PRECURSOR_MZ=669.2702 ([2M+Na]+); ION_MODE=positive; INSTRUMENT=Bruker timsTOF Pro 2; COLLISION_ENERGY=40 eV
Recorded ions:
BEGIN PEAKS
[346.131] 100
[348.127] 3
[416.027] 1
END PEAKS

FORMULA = C16H22ClN3O2
